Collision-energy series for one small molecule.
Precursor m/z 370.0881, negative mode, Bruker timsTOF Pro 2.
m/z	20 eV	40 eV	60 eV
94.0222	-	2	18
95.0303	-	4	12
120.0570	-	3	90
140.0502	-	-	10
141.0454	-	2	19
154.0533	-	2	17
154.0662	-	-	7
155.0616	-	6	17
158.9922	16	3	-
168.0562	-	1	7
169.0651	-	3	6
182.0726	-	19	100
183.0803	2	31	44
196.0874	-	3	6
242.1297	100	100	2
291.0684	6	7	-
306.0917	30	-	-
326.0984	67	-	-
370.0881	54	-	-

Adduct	[M-H]-
Formula	C15H18FN3O5S
Smiles	COCCn1nc(C)c(NS(=O)(=O)c2ccc(C(=O)O)cc2F)c1C
Name	3-fluoro-4-{[1-(2-methoxyethyl)-3,5-dimethyl-1H-pyrazol-4-yl]sulfamoyl}benzoic acid
